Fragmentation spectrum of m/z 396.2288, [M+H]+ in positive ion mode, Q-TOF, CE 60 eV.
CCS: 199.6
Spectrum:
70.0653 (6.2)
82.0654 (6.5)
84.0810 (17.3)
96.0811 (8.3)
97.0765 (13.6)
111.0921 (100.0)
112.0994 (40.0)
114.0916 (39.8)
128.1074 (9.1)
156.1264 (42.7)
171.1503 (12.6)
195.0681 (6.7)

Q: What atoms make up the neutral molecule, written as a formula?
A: C23H29N3O3
Q: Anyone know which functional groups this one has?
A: alcohol; methoxy; tertiary amine; benzene ring; piperazine
Q: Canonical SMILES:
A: COc1ccc2ccccc2c1-c1cc(CN2CCN(CC(C)O)CC2C)on1
Q: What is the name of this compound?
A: 1-(4-{[3-(2-methoxynaphthalen-1-yl)-1,2-oxazol-5-yl]methyl}-3-methylpiperazin-1-yl)propan-2-ol
